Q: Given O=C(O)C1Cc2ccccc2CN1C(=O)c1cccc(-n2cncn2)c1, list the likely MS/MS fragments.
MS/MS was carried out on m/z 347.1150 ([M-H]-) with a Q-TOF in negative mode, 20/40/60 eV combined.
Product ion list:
68.0264 -> 9 C2H2N3- / 144.0565 -> 19 C8H6N3- / 158.0610 -> 10 C10H8NO- /
276.1145 -> 12 C17H14N3O- / 303.1250 -> 100 C18H15N4O- / 347.1144 -> 33 C19H15N4O3-
CCS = 181.7
